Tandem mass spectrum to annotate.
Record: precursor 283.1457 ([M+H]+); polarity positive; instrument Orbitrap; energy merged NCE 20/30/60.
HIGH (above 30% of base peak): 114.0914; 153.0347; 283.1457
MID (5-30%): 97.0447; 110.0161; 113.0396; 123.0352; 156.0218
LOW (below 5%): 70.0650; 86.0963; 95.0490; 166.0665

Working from [M+H]+: M = 283.1457 - 1.0073 = 282.1384 Da.
Within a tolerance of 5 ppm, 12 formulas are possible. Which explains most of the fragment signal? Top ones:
C7H19FN8OS -0.8 ppm, 84%
C14H19FN2O3 +1.6 ppm, 100%
C12H21F3N2S +2.4 ppm, 11%
C11H20F2N2O4 -2.4 ppm, 20%
C9H20ClFN6O +4.6 ppm, 70%
In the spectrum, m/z 166.0665 is attributed to C9H9FNO+ from C14H19FN2O3, which C7H19FN8OS cannot reproduce.
Assigned: C14H19FN2O3; ppm error +1.6; rings + double bonds 6.
Taking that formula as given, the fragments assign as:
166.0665 C9H9FNO+, loss of C5H11NO2
153.0347 C8H6FO2+, loss of C6H14N2O
114.0914 C6H12NO+, loss of C8H8FNO2
113.0396 C6H6FO+, loss of C8H14N2O2
110.0161 C6H3FO+, loss of C8H17N2O2
97.0447 C6H6F+, loss of C8H14N2O3
95.0490 C6H7O+, loss of C8H13FN2O2
Substructures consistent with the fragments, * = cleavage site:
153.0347 *C(=O)c1cc(F)ccc1OC
114.0914 *CC1CN(C)CCO1
113.0396 *Oc1ccc(F)cc1*
110.0161 *Oc1ccc(F)cc1*
Thus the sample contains 5-fluoro-2-methoxy-N-[(4-methylmorpholin-2-yl)methyl]benzamide (C14H19FN2O3), drawn as COc1ccc(F)cc1C(=O)NCC1CN(C)CCO1.
